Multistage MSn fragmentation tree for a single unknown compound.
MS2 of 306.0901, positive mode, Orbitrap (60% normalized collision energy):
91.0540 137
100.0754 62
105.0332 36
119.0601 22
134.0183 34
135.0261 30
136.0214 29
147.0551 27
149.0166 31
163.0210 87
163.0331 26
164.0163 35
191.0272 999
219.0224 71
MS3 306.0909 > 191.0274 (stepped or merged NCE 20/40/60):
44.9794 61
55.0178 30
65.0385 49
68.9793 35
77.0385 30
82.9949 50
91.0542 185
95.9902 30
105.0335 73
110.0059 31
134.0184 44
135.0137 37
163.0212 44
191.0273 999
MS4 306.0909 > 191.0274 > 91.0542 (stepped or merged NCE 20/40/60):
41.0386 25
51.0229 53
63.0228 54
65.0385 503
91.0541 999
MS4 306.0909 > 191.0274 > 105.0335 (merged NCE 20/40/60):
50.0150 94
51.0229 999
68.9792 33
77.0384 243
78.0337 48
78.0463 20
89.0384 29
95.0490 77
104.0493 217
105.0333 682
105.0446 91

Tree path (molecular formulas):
C14H16N3O3S+ -(C5H9NO2)-> C9H7N2OS+
1. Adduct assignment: [M+H]+
2. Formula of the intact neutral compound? C14H15N3O3S
3. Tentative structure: O=C(CSc1ccc(-c2ccco2)nn1)N1CCOCC1
